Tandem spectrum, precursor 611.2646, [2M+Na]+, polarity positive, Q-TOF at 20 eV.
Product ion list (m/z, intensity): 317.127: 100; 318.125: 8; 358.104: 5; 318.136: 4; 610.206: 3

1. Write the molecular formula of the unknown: C15H19FN2O3
